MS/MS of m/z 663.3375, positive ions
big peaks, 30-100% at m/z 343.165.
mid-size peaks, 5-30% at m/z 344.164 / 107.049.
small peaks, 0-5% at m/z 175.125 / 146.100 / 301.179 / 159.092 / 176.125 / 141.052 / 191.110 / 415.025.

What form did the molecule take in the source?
[2M+Na]+
Elemental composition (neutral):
C17H24N2O4
State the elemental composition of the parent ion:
C34H48N4NaO8+
Enter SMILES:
COCC1CC(OC)CN1C(=O)CCc1ccccc1C(N)=O
Name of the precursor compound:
2-{3-[(2S,4S)-4-methoxy-2-(methoxymethyl)pyrrolidin-1-yl]-3-oxopropyl}benzamide
Instrument:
Bruker timsTOF Pro 2
CE:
60 eV
Collision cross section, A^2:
247.1
